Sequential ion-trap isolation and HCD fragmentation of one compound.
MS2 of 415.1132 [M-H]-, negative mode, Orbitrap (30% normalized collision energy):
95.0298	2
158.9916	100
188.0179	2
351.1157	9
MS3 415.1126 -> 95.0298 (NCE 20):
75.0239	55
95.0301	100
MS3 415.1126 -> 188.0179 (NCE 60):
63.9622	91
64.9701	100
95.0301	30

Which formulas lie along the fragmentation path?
C21H20FN2O4S- -(C15H16N2O4S)-> C6H4F-
- Neutral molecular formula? C21H21FN2O4S
- Structure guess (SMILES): CN(C1CCc2c(CC(=O)O)c3ccccc3n2C1)S(=O)(=O)c1ccc(F)cc1
